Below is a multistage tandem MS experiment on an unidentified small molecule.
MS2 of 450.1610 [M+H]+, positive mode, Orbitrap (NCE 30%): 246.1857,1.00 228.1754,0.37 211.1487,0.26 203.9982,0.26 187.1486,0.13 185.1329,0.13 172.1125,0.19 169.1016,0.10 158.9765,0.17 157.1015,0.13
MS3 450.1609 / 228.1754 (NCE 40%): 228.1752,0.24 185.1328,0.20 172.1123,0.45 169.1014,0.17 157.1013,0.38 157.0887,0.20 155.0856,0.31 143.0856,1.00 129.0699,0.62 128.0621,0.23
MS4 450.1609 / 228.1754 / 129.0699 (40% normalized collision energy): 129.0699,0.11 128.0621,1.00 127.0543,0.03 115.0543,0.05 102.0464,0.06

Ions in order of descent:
C24H30Cl2NO3+, minus C8H8Cl2O3 gives C16H22N+, minus C6H13N gives C10H9+
- Chemical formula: C24H29Cl2NO3
- Identify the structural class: Organoheterocyclic compounds > Tetrahydroisoquinolines
- Translate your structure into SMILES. CC1c2cccc(CCC(C)(C)O)c2CC(CO)N1C(=O)Cc1c(Cl)cccc1Cl
- What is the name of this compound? Mevidalen
